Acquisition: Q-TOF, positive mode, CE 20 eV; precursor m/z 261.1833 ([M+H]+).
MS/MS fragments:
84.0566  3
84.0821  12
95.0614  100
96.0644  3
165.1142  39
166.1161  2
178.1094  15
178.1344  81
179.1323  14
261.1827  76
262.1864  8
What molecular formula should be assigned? C13H20N6
Chemical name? 2-(5-methyl-1H-1,2,4-triazol-3-yl)-1-[(1-methyl-1H-pyrazol-5-yl)methyl]piperidine
Deduced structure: Cc1nc(C2CCCCN2Cc2ccnn2C)n[nH]1
